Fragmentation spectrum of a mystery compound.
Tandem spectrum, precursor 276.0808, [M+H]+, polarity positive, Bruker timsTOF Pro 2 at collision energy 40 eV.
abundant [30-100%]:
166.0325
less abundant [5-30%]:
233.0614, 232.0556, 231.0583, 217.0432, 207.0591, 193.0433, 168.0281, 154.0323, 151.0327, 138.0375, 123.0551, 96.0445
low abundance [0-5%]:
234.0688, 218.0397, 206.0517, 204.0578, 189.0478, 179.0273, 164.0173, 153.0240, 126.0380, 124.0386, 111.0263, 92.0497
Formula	C13H13N3O2S
Smiles	n1c(Cc2cc(C)on2)[nH]c(=O)c2c(C)c(C)sc12
